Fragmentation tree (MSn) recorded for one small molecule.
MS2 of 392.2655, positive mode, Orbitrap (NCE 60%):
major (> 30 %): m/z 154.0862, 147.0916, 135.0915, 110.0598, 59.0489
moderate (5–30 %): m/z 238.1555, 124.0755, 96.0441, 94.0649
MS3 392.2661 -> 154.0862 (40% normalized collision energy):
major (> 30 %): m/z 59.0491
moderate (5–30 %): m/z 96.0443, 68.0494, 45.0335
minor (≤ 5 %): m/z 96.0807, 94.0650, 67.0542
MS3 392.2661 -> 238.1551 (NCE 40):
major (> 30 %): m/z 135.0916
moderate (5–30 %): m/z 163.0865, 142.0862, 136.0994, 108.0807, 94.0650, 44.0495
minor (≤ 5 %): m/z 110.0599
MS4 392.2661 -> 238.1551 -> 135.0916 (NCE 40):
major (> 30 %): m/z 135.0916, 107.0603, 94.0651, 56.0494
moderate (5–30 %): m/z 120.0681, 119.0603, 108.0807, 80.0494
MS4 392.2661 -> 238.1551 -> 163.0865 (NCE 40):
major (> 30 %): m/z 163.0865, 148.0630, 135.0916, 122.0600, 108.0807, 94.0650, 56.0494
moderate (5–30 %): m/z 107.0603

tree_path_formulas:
C20H34N5O3+ -(C12H22N4O)-> C8H12NO2+
C20H34N5O3+ -(C8H14N2O)-> C12H20N3O2+ -(C4H9NO2)-> C8H11N2+
C20H34N5O3+ -(C8H14N2O)-> C12H20N3O2+ -(C3H9NO)-> C9H11N2O+
ADDUCT: [M+H]+
FORMULA: C20H33N5O3
SMILES: CCC1(C)CN(C(=O)NCC2CC(=O)N(CCOC)C2c2cnn(C)c2C)C1
